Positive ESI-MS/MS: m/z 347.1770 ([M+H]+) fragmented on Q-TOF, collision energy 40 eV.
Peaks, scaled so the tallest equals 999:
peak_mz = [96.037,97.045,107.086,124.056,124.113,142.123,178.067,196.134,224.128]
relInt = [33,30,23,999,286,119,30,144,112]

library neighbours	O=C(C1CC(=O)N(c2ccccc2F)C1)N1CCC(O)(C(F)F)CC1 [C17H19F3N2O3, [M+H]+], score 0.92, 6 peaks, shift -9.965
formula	C19H23FN2O3
precursor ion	C19H24FN2O3+
fragments	142.123 C8H16NO+, 124.113 C8H14N+, 124.056 C7H7FN+
groups	amide; lactam; alcohol; benzene ring; piperidine; aryl fluoride
smiles	O=C(C1CC(=O)N(c2ccc(F)cc2)C1)N1CCC(C2(O)CC2)CC1
